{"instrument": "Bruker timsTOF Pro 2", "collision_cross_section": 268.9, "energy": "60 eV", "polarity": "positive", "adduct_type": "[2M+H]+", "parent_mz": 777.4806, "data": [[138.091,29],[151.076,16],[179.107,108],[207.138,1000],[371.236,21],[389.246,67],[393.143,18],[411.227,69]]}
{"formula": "C22H32N2O4", "smiles": "C12(CCC1)NC(=O)CCC2NC(=O)C(C)(C)c1ccc(OCC)c(OCC)c1", "name": "2-(3,4-diethoxyphenyl)-2-methyl-N-{6-oxo-5-azaspiro[3.5]nonan-9-yl}propanamide"}
